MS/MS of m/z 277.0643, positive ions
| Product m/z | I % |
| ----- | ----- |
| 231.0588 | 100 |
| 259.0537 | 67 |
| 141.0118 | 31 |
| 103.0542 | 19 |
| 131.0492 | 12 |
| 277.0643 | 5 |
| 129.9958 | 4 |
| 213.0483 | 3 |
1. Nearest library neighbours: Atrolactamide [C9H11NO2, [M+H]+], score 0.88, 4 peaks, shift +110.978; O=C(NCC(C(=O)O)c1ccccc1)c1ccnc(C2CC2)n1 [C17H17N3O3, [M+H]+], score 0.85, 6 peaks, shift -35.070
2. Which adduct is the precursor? [M+H]+
3. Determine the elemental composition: C13H12N2O3S
4. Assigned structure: O=C(NCC(C(=O)O)c1ccccc1)c1cscn1
5. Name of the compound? 2-phenyl-3-[(1,3-thiazol-4-yl)formamido]propanoic acid
6. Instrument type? Orbitrap ID-X
7. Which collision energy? NCE 15
